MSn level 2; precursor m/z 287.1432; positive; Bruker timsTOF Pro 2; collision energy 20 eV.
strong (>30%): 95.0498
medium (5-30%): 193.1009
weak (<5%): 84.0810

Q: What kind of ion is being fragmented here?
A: [M+H]+
Q: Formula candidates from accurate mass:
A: C13H22N2O3S (+2.8 ppm), C14H15FN6 (+5.9 ppm), C13H22F4S (-6.7 ppm); 27 CHNOPSFCl formulas within 10 ppm
Q: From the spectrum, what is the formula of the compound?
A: C13H22N2O3S
Q: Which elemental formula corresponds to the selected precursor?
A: C13H23N2O3S+
Q: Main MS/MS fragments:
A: 193.1009 C7H17N2O2S+; 95.0498 C6H7O+
Q: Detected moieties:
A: tertiary amine; sulfonamide; piperidine; furan
Q: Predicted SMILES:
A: CCS(=O)(=O)NC1CCN(Cc2ccc(C)o2)CC1
